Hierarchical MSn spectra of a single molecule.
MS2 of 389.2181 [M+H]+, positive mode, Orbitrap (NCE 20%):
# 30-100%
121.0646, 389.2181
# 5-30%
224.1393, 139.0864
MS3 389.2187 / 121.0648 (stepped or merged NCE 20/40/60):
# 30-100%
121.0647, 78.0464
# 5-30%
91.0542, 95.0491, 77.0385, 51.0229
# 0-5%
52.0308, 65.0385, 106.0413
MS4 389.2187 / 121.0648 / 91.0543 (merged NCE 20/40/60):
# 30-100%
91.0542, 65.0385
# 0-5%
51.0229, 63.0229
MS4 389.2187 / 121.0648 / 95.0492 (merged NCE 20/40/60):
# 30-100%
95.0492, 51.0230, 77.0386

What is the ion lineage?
C20H29N4O4+, minus C12H20N4O3 gives C8H9O+, minus CH2O gives C7H7+
C20H29N4O4+, minus C12H20N4O3 gives C8H9O+, minus C2H2 gives C6H7O+
Top-ranked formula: C20H28N4O4. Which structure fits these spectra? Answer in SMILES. COc1ccc(CNC(=O)CN2CCC(N3C(=O)OC4CNCC43)CC2)cc1.
